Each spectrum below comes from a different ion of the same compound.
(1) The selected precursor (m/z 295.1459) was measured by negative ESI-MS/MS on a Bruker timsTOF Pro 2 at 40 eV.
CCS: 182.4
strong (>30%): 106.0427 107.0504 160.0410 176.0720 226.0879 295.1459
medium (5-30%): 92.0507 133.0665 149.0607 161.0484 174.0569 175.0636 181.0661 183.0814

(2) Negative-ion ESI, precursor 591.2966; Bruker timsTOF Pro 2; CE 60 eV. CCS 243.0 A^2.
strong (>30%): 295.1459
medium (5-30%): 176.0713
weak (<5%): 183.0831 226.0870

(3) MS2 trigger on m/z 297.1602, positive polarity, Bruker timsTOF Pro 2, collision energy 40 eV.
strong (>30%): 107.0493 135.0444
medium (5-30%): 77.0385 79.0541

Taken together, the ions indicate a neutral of 296.1532 from 295.1459 as [M-H]-, 296.1519 from 591.2966 as [2M-H]-, 296.1529 from 297.1602 as [M+H]+.
{"formula": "C18H20N2O2", "fragments": "from the [M-H]- precursor, 176.0720 C10H10NO2-, 160.0410 C9H6NO2-, 149.0607 C9H9O2-, 107.0504 C7H7O-, 106.0427 C7H6O-", "smiles": "Cc1cc(O)cc(C(=O)N2CCN(c3ccccc3)CC2)c1"}
